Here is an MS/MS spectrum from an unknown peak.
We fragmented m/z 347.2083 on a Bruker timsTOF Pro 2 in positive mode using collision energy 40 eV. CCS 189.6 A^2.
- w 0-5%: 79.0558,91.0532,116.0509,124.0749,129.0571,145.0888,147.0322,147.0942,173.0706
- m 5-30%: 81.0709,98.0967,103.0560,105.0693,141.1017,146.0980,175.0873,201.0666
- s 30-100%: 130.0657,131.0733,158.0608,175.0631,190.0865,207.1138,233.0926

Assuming [M+H]+, what neutral mass results? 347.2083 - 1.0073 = 346.2010 Da.
Of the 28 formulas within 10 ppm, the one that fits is C18H26N4O3 (+1.5 ppm, RDBE 8).
With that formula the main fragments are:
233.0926 C12H13N2O3+, loss of C6H14N2
207.1138 C11H15N2O2+, loss of C7H12N2O
201.0666 C11H9N2O2+, loss of C7H18N2O
190.0865 C11H12NO2+, loss of C7H15N3O
158.0608 C10H8NO+, loss of C8H19N3O2
131.0733 C9H9N+, loss of C9H18N3O3
130.0657 C9H8N+, loss of C9H19N3O3
Annotated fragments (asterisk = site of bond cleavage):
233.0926 *C(=O)NCc1ccc(C(=O)OC)c(C2CC2)n1
207.1138 *NCc1ccc(C(=O)OC)c(C2CC2)n1
201.0666 *C(=O)NCc1ccc(C(*)=O)c(C2CC2)n1
190.0865 *Cc1ccc(C(=O)OC)c(C2CC2)n1
The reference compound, COC(=O)c1ccc(CNC(=O)NC2CCC(CN)C2)nc1C1CC1, has the formula C18H26N4O3.
